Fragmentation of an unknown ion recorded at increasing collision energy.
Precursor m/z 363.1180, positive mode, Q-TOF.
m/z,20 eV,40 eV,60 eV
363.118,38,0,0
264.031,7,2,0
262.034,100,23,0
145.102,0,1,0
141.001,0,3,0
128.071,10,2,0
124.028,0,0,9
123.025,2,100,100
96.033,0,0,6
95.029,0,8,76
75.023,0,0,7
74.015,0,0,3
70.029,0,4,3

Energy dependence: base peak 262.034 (C13H9FNO2S+) at low CE -> 123.025 (C7H4FO+) at high CE.
Q: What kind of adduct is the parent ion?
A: [M+H]+
Q: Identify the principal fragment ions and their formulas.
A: 262.034 C13H9FNO2S+; 123.025 C7H4FO+; 95.029 C6H4F+
Q: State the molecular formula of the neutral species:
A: C18H19FN2O3S
Q: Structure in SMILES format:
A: Cc1cc(NC(=O)c2cccc(F)c2)sc1C(=O)N1CCOC(C)C1
Q: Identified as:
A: 3-fluoro-N-[4-methyl-5-(2-methylmorpholine-4-carbonyl)thiophen-2-yl]benzamide
